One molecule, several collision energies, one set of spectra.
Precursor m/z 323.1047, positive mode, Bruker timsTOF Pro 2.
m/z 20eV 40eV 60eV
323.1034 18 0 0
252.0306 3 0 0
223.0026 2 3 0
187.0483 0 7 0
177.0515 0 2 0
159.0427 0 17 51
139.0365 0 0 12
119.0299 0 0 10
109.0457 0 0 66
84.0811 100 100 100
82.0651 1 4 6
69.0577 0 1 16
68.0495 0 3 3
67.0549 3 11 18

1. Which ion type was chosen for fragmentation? [M+H]+
2. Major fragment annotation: 159.0427 C8H6F3+; 84.0811 C5H10N+; 69.0577 C4H7N+; 67.0549 C5H7+
3. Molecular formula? C13H17F3N2O2S
4. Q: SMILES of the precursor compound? Cc1ccc(S(=O)(=O)NC(CN)C2CC2)cc1C(F)(F)F
